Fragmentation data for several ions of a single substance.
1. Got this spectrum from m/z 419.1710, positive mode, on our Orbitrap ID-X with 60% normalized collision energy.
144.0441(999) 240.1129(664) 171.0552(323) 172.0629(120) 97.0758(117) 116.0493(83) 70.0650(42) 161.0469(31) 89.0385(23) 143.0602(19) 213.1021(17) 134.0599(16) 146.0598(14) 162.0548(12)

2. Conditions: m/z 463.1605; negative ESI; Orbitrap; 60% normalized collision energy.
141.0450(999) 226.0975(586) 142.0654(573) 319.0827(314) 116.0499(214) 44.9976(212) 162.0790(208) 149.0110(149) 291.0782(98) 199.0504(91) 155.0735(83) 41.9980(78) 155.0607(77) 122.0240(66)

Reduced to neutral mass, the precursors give 418.1637 from 419.1710 as [M+H]+, 418.1623 from 463.1605 as [M+HCOO]-.
{"formula": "C23H22N4O4", "fragments": "from the [M+HCOO]- precursor, 319.0827 C17H11N4O3-; 226.0975 C13H12N3O-; 142.0654 C10H8N-; 141.0450 C9H5N2-; 116.0499 C8H6N-", "smiles": "CCCc1nnc(-c2cc3ccccc3n2CC(=O)Nc2ccc3c(c2)OCCO3)o1"}
